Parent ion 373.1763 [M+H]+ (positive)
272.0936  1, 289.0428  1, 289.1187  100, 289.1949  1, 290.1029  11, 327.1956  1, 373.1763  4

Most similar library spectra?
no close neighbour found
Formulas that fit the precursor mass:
C11H26FN6O5P (+1.0 ppm), C20H24N2O5 (+1.3 ppm), C23H29ClS (+3.2 ppm), C15H25ClF4N4 (-3.7 ppm), C14H25N6O4P (+4.1 ppm); 39 CHNOPSFCl formulas within 5 ppm
Proposed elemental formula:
C20H24N2O5
Exercise: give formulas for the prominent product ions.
289.1187 C15H17N2O4+
Class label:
Organoheterocyclic compounds > Pyridines and derivatives > Pyridinecarboxylic acids and derivatives
Output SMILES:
C(O)(c1ccccc1)c1cc(=O)c(C(=O)O)cn1CCNC(=O)CC(C)C
Which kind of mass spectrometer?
Orbitrap ID-X
Collision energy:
NCE 20%
